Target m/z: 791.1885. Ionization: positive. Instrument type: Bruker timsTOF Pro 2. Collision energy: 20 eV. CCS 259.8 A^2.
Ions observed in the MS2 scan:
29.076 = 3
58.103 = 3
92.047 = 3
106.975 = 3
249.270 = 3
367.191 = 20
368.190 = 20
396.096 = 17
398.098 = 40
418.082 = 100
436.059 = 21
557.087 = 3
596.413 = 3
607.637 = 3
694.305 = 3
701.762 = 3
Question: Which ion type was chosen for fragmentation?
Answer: [2M+H]+
Question: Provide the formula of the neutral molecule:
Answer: C17H19Cl2N5O2
Question: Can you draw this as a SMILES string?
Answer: CN(Cc1nnc[nH]1)C(=O)C1CCCN(C(=O)c2ccc(Cl)c(Cl)c2)C1
